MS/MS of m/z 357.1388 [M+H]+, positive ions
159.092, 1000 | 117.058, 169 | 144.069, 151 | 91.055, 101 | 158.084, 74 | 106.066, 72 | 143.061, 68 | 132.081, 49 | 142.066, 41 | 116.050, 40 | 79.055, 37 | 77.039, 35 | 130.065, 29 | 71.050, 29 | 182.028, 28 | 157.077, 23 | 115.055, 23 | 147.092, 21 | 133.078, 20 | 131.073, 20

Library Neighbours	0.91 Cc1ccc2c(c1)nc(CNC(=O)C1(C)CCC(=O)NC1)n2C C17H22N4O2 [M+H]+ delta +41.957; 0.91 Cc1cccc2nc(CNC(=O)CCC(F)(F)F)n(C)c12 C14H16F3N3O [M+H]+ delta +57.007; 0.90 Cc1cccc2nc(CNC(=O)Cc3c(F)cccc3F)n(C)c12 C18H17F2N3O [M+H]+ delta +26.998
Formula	C18H20N4O2S
Fragments	159.092 C10H11N2+; 158.084 C10H10N2+; 144.069 C9H8N2+; 143.061 C9H7N2+; 142.066 C10H8N+
Diagnostic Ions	77.039 = phenyl
Smiles	N(Cc1nc2cc(C)ccc2n1C)C(=O)c1csc(C2CCCO2)n1
Instrument	Bruker timsTOF Pro 2
Collision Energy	60 eV
Ccs	192.6
